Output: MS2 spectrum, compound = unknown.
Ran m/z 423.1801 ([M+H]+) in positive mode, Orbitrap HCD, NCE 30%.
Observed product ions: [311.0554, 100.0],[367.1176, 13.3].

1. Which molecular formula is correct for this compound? C25H26O6
2. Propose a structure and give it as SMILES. CC(C)=CCc1c(O)c(CC=C(C)C)c2occ(-c3ccc(O)c(O)c3)c(=O)c2c1O
3. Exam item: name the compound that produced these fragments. 6,8-Diprenylorobol
4. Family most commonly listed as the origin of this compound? Fabaceae
